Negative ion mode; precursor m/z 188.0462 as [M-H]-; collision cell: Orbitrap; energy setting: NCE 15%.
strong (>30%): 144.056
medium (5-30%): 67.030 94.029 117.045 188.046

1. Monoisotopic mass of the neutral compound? 189.0538
2. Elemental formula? C9H7N3O2
3. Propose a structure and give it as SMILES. O=C(O)c1ccc(-n2cccn2)nc1
4. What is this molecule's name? 6-(1H-pyrazol-1-yl)nicotinic acid
